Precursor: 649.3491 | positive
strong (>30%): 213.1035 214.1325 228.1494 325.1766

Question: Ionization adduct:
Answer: [2M+H]+
Question: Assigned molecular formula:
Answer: C17H20N6O
Question: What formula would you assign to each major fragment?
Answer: 325.1766 C17H21N6O+; 228.1494 C14H18N3+; 214.1325 C13H16N3+; 213.1035 C13H13N2O+
Question: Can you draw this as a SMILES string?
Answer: CC(C(=O)N1CCCN(c2ccccc2C#N)CC1)n1cncn1
Question: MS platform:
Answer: Bruker timsTOF Pro 2
Question: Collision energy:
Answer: 60 eV
Question: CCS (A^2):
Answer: 235.5
